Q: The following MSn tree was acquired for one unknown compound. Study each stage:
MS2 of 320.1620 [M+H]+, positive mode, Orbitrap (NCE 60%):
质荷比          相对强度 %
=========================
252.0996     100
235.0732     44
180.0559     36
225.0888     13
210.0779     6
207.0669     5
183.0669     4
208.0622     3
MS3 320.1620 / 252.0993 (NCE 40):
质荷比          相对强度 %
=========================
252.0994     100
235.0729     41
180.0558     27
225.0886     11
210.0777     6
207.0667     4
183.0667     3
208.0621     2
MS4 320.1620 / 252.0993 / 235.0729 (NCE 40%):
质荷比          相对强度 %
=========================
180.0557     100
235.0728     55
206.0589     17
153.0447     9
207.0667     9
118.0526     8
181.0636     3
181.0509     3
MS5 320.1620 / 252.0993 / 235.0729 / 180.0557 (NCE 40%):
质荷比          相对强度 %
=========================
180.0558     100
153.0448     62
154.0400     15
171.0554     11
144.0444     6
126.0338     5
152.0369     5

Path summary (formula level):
C17H18N7+, minus C5H8 gives C12H10N7+, minus H3N gives C12H7N6+, minus CHN3 gives C11H6N3+
{"formula": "C17H17N7", "smiles": "Nc1ncnc2c1c(-c1cnc3[nH]ccc3c1)nn2C1CCCC1"}
